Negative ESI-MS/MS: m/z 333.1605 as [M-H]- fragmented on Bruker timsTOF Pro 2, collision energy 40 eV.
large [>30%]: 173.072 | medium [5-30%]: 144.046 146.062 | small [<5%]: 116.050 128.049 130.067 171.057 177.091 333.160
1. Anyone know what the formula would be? C21H22N2O2
2. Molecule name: 3-(4-ethylphenyl)-N-[(2-oxo-1,2-dihydroquinolin-4-yl)methyl]propanamide
3. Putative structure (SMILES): CCc1ccc(CCC(=O)NCc2cc(=O)[nH]c3ccccc23)cc1
